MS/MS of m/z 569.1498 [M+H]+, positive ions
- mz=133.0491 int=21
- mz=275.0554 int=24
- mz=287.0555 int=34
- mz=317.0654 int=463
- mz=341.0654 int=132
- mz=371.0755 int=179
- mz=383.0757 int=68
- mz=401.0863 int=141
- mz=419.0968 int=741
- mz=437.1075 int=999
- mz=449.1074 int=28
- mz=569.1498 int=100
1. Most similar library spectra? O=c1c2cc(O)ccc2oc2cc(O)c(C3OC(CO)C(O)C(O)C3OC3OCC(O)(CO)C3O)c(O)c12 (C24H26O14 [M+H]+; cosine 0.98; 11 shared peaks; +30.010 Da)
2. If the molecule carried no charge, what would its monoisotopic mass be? 568.1428
3. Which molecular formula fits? C25H28O15
4. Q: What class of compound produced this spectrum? Benzopyrans
5. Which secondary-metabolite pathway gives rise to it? Shikimates and Phenylpropanoids; Xanthones; Plant xanthones
6. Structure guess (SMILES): COc1cc2c(=O)c3c(O)c(C4OC(CO)C(O)C(O)C4OC4OCC(O)(CO)C4O)c(O)cc3oc2cc1O
7. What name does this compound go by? Polygalaxanthone XI
8. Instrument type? Orbitrap ID-X
9. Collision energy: NCE 15
